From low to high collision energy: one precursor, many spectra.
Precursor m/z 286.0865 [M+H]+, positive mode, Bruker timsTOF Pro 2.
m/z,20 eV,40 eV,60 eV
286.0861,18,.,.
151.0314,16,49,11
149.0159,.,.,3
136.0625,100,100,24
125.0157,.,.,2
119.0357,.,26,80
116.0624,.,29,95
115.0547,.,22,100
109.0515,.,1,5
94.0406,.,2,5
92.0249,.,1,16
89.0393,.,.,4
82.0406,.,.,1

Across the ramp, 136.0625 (C5H6N5+) is the base peak at the low end and 115.0547 (C9H7+) at the high end.
Which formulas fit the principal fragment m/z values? 151.0314 C9H8Cl+; 136.0625 C5H6N5+; 119.0357 C5H3N4+; 116.0624 C9H8+; 115.0547 C9H7+. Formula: C14H12ClN5. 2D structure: Clc1cccc2c1CCC2Nc1ncnc2nc[nH]c12.
